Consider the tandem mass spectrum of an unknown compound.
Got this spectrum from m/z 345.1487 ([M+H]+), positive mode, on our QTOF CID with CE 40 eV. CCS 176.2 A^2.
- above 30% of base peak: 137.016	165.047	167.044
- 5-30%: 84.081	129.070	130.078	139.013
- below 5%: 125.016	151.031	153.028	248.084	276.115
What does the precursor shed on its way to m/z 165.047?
C8H12N4O
Which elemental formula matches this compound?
C18H21ClN4O
DBE:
10
What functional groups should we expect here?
amide, benzene ring, piperidine, aryl chloride
Canonical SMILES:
O=C(N1CCCC(n2cncn2)C1)C1(c2ccc(Cl)cc2)CCC1
